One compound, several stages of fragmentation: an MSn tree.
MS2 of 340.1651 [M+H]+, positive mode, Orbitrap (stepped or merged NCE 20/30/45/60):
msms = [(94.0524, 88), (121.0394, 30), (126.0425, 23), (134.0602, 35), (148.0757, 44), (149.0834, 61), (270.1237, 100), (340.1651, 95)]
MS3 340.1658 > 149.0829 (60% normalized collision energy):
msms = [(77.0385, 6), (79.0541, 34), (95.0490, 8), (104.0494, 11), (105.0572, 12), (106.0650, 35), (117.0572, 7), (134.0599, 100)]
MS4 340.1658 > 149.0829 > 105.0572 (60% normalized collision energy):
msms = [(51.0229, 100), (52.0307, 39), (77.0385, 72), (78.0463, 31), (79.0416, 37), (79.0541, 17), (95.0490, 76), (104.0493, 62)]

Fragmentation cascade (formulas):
C19H22N3O3+ -(C10H11N2O2)-> C9H11NO+ -(C2H4O)-> C7H7N+
Formula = C19H21N3O3
Smiles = COc1ccc2c(c1)CCN2C(=O)c1ccnc(NC(=O)C(C)C)c1
